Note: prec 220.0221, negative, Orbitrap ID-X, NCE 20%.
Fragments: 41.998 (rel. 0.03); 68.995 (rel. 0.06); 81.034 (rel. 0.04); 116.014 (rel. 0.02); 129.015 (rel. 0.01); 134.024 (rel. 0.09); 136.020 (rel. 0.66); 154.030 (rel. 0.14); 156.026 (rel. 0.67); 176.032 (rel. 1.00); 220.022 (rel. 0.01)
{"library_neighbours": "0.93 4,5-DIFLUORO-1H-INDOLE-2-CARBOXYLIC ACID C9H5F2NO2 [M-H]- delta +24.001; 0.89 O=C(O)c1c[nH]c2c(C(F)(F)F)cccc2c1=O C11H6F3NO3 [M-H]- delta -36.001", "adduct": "[M-H]-", "neutral_mass": "221.0300", "formula": "C8H6F3NO3", "fragments": "176.032 C7H5F3NO-; 156.026 C7H4F2NO-; 154.030 C7H5FNO2-; 136.020 C7H3FNO-; 134.024 C7H4NO2-", "neutral_losses": "CO2 (carbon dioxide) to 176.032", "smiles": "O=C(O)c1cccn(CC(F)(F)F)c1=O", "name": "2-Oxo-1-(2,2,2-trifluoroethyl)-1,2-dihydropyridine-3-carboxylic acid"}
